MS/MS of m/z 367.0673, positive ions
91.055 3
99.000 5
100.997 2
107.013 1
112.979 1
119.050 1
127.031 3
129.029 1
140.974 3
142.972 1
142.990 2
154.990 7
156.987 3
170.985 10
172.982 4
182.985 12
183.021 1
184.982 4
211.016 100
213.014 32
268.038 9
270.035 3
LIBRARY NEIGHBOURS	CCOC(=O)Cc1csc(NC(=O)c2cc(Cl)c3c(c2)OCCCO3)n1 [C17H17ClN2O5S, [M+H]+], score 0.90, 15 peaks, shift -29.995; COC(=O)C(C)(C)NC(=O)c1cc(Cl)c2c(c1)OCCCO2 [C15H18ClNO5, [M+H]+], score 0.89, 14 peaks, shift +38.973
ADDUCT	[M+H]+
NEUTRAL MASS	366.0594
CANDIDATE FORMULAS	C14H14ClF3N2O4 (+1.7 ppm), C10H15F5N4OS2 (-2.0 ppm), C16H5F3N8 (+3.0 ppm), C13H17F2N2O4PS (-4.0 ppm), C11H18ClF3N2O4S (-7.6 ppm); 161 CHNOPSFCl formulas within 10 ppm
FORMULA	C14H14ClF3N2O4
GROUPS	amide; benzene ring; trifluoromethyl; aryl chloride
SMILES	O=C(CNC(=O)c1cc(Cl)c2c(c1)OCCCO2)NCC(F)(F)F
INSTRUMENT	Bruker timsTOF Pro 2
COLLISION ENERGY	20/40/60 eV combined
CCS	184.3
